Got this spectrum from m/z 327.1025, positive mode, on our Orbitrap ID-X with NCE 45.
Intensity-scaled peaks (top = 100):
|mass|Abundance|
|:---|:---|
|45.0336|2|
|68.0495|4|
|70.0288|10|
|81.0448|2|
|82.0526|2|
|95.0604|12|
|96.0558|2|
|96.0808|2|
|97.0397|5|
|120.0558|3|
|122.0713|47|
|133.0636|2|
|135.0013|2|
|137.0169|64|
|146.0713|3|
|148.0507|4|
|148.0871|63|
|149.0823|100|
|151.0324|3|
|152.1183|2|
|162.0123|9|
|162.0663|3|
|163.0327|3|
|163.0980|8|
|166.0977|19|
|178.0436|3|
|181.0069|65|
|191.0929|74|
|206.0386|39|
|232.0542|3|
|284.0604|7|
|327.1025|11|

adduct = [M+H]+
neutral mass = 326.0950
precursor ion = C15H15N6OS+
formula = C15H14N6OS
smiles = O=C(c1nc2cnccc2s1)N1CCN(c2cnccn2)CC1
